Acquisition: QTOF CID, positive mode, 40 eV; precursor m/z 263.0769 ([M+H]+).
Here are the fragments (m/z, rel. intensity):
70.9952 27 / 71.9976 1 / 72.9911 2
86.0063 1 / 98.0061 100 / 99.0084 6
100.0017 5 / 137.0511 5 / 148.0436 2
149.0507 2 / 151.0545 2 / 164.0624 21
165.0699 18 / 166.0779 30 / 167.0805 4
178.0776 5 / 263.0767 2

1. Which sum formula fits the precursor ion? C12H12FN4S+
2. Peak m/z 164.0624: C8H7FN3+
3. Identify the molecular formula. C12H11FN4S
4. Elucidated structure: Cn1c(NCc2cscn2)nc2c(F)cccc21
